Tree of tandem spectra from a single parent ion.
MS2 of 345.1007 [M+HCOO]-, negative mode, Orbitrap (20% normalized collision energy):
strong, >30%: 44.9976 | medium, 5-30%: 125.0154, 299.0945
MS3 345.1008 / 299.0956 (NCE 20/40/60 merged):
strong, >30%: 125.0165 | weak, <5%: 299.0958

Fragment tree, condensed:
C18H18ClN2O3-, minus CH2O2 gives C17H16ClN2O-
Deduce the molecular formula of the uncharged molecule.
C17H17ClN2O
Inferred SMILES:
c1(CC(=O)NCc2cncc(C3CC3)c2)ccc(Cl)cc1
